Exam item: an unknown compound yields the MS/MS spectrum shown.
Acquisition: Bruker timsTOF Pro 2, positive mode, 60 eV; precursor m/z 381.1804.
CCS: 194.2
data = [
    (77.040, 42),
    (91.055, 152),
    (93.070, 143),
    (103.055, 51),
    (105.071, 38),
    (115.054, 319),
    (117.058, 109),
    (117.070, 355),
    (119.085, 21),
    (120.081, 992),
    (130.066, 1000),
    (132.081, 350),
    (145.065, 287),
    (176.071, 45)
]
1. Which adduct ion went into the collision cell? [M+H]+
2. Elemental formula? C22H24N2O4
3. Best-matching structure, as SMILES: c1cc(C(CC(=O)N2Cc3ccccc3CC2C(=O)O)NC(C)=O)ccc1C
